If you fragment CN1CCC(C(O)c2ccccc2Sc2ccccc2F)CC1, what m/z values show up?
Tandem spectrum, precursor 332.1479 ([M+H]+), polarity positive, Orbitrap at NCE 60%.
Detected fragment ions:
{"data": {"42.034": [21, "C2H4N+"],"44.049": [83, "C2H6N+"],"70.065": [100, "C4H8N+"],"96.080": [33, "C6H10N+"],"98.096": [9, "C6H12N+"],"128.062": [9, "C10H8+"],"129.069": [35, "C10H9+"],"130.077": [12, "C10H10+"],"143.085": [8, "C11H11+"],"144.093": [8, "C11H12+"],"147.026": [10, "C9H7S+"],"215.033": [56, "C13H8FS+"]}}
